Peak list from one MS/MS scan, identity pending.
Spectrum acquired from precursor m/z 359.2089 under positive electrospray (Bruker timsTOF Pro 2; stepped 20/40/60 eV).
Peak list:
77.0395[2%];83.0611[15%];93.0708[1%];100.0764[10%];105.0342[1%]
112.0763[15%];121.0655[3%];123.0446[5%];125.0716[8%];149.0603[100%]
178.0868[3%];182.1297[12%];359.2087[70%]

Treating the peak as [M+H]+ leaves a neutral of 359.2089 - 1.0073 = 358.2016 Da.
With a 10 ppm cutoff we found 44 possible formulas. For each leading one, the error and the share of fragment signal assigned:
C16H27FN4O4 0.0 ppm, 100%
C12H26N10OS +1.2 ppm, 100%
C17H31N2O4P -1.5 ppm, 100%
C19H26N4O3 +3.2 ppm, 100%
Result: C19H26N4O3 (+3.2 ppm, RDBE 9). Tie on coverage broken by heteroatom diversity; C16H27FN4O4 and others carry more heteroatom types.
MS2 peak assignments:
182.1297 C9H16N3O+, loss of C10H11NO2
178.0868 C10H12NO2+, loss of C9H15N3O
149.0603 C9H9O2+, loss of C10H18N4O
125.0716 C6H9N2O+, loss of C13H18N2O2
123.0446 C7H7O2+, loss of C12H20N4O
121.0655 C8H9O+, loss of C11H18N4O2
112.0763 C6H10NO+, loss of C13H17N3O2
100.0764 C5H10NO+, loss of C14H17N3O2; methylene-morpholinium
83.0611 C4H7N2+, loss of C15H20N2O3
Verdict: CN1CCOC(CNCc2ccc3c(c2)OCCO3)C1c1cncn1C (formula C19H26N4O3).
